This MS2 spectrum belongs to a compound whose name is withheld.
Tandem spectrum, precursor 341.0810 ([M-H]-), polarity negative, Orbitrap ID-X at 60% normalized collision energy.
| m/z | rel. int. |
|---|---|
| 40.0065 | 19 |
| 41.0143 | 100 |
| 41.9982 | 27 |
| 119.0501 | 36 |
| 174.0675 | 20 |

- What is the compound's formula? C17H15ClN4O2
- Deduced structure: C(=O)(NCc1ccc(Cl)cc1)Nc1nnc(Cc2ccccc2)o1
